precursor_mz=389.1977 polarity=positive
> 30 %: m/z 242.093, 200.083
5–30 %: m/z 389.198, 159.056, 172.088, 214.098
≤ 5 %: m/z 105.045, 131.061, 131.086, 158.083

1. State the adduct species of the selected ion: [M+H]+
2. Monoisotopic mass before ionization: 388.1899
3. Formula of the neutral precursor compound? C23H24N4O2
4. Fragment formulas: 242.093 C13H12N3O2+; 214.098 C12H12N3O+; 200.083 C11H10N3O+; 172.088 C10H10N3+
5. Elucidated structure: N(C(=O)CCc1c(C)nc(-c2ccncc2)[nH]c1=O)C1Cc2ccccc2C1C
6. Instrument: Bruker timsTOF Pro 2
7. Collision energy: stepped 20/40/60 eV
8. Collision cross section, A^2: 210.5
